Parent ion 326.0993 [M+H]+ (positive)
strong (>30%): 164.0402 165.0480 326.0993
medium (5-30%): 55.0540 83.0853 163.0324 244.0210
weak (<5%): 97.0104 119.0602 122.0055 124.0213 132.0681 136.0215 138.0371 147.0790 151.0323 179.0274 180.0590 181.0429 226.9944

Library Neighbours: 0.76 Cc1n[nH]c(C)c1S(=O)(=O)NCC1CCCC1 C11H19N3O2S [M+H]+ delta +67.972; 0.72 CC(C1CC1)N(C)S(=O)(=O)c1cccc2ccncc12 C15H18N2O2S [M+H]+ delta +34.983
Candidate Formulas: C14H19N3O2S2 (+0.5 ppm), C13H19Cl2F2N3 (-1.2 ppm), C7H16F4N5O3P (-2.0 ppm), C8H17Cl2N9O (-4.0 ppm); 32 CHNOPSFCl formulas within 5 ppm
Formula: C14H19N3O2S2
Fragments: 244.0210 C8H10N3O2S2+; 165.0480 C8H9N2S+; 164.0402 C8H8N2S+; 163.0324 C8H7N2S+; 83.0853 C6H11+; 55.0540 C4H7+
Name: N-CYCLOHEXYL-4-(1-METHYL-1H-PYRAZOL-5-YL)THIOPHENE-2-SULFONAMIDE
Smiles: Cn1nccc1-c1csc(S(=O)(=O)NC2CCCCC2)c1
Instrument: Orbitrap ID-X
Collision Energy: stepped or merged NCE 20/45/60
